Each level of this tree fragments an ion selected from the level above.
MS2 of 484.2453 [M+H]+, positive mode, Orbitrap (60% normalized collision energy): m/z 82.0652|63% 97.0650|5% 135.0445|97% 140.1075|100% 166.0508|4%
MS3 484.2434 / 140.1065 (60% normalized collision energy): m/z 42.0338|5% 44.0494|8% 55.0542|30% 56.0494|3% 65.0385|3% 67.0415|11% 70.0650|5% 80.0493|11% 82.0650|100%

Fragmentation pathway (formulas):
C26H34N3O6+, minus C18H20N2O5 gives C8H14NO+
{"formula": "C26H33N3O6", "smiles": "c12cc(CNC(=O)C(C)C3CCN(C(=O)c4[nH]c(C)c(C(=O)OCC)c4C)CC3)ccc1OCO2"}
